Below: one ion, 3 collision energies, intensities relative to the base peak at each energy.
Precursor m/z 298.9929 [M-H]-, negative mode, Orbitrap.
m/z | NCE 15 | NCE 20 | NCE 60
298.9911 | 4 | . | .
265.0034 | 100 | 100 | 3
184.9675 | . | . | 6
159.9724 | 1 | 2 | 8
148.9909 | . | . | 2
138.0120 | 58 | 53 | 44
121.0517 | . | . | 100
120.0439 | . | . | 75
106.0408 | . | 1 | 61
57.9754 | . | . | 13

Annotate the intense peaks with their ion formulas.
138.0120 C7H5ClN-, 121.0517 C5H5N4-, 120.0439 C5H4N4-, 106.0408 C5H4N3-, 57.9754 CNS-
Molecular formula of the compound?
C11H10Cl2N4S
SMILES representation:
Cc1cc2n(n1)SC(Nc1cc(Cl)ccc1Cl)N2
